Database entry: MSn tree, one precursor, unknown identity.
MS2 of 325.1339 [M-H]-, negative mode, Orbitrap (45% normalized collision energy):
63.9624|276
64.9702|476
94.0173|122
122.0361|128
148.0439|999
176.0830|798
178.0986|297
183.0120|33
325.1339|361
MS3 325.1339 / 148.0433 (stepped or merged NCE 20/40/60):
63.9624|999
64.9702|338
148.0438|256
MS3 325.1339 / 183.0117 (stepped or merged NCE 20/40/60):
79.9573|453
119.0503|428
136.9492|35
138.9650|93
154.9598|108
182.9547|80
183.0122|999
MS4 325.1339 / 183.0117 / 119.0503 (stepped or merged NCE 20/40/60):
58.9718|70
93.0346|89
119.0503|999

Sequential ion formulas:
C14H21N4O3S-, minus C9H11N3O gives C5H10NO2S-
Q: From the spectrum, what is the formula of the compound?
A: C14H22N4O3S
Q: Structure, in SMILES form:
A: C1CN(C(=O)c2cn[nH]c2)CCC1S(=O)(=O)N1CCCCC1
